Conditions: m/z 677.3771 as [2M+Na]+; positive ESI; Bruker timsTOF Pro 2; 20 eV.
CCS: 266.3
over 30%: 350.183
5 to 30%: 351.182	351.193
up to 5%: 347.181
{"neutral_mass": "327.1947", "formula": "C19H25N3O2"}
